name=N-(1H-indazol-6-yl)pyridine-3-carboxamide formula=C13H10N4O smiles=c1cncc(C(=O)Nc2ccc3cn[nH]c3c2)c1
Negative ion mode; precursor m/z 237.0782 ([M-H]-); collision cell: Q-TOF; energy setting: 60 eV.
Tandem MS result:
78.036/58 <C5H4N->;
89.014/7;
102.035/5 <C7H4N->;
113.015/2 <C7HN2->;
115.030/55 <C7H3N2->;
129.034/7;
130.030/6;
130.039/13;
131.049/3;
157.028/6;
158.036/100 <C8H4N3O->;
159.034/2
Ion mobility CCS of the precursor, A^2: 152.9
